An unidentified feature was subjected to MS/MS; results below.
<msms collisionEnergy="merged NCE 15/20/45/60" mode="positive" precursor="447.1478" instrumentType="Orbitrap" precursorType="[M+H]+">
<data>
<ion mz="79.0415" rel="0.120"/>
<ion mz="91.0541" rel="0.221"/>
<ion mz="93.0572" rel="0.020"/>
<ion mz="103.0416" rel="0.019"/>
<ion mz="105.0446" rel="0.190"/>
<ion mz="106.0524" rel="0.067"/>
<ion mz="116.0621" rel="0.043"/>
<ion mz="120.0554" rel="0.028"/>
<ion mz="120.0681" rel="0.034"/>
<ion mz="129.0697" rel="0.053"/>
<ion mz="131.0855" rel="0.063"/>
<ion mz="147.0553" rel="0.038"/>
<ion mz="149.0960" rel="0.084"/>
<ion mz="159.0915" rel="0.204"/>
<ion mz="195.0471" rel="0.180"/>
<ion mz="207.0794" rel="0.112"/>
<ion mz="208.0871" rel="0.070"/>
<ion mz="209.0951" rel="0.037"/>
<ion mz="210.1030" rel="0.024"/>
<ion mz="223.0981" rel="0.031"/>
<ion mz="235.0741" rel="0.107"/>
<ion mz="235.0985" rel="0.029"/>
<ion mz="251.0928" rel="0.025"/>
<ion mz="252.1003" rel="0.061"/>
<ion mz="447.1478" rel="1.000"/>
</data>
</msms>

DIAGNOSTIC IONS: 91.0541 = benzyl/tropylium
FORMULA: C24H22N4O3S
RDBE: 16
GROUPS: aniline nitrogen; sulfonamide; benzene ring; pyridine
SMILES: O=S(=O)(Nc1ccccc1Cc1nc(-c2cccnc2)no1)c1ccc2c(c1)CCCC2
